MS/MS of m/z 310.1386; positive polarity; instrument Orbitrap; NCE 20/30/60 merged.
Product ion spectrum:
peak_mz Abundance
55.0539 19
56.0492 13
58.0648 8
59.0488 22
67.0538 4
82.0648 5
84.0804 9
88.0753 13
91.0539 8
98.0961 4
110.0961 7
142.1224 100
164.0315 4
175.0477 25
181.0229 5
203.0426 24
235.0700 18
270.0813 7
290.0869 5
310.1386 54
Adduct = [M+H]+
Neutral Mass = 309.1311
Precursor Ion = C15H21FN3OS+
Fragments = 235.0700 C12H12FN2S+, 142.1224 C8H16NO+, 91.0539 C7H7+, 88.0753 C4H10NO+, 84.0804 C5H10N+, 59.0488 C3H7O+, 56.0492 C3H6N+, 55.0539 C4H7+
Diagnostic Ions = 84.0804 = tetrahydropyridinium (piperidine type)
Formula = C15H20FN3OS
Smiles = COCCN1CCC(Nc2nc3cccc(F)c3s2)CC1
